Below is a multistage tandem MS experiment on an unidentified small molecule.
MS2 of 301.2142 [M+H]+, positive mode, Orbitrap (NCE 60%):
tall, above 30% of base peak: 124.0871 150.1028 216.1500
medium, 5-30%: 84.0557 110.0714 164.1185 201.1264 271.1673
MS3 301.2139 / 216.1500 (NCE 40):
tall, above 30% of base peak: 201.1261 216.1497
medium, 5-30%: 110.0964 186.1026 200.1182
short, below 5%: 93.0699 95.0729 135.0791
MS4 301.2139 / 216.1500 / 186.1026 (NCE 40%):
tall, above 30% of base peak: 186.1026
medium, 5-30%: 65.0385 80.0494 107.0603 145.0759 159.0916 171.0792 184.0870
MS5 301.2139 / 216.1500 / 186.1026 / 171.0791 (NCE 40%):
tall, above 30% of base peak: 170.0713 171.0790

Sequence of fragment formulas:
C16H25N6+, minus C3H7N3 gives C13H18N3+, minus C2H6 gives C11H12N3+, minus CH3 gives C10H9N3+
{"formula": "C16H24N6", "smiles": "Cn1cnnc1C1CCN(c2nccc(C(C)(C)C)n2)CC1"}
